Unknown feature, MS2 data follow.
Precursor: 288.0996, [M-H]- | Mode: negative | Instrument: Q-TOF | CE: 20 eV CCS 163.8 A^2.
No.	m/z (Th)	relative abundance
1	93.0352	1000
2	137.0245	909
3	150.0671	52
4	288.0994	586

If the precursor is [M-H]-, then M = 288.0996 + 1.0073 = 289.1069 Da.
Candidates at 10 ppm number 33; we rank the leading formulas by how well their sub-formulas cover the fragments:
C11H16FN3O5 -1.8 ppm, 100%
C14H15N3O4 +2.1 ppm, 100%
C12H20NO5P -3.6 ppm, 100%
Equal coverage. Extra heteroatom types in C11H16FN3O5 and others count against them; C14H15N3O4 stands (+2.1 ppm, RDBE 9).
Explained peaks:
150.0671 C7H8N3O-, loss of C7H6O3
137.0245 C7H5O3-, loss of C7H9N3O
93.0352 C6H5O-, loss of C8H9N3O3
Q: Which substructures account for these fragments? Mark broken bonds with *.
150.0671 *CCNC(=O)c1cnn(C)c1
137.0245 *Oc1ccc(C(=O)O)cc1
93.0352 *Oc1ccc(*)cc1
It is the C14H15N3O4 compound drawn as Cn1cc(C(=O)NCCOc2ccc(C(=O)O)cc2)cn1.
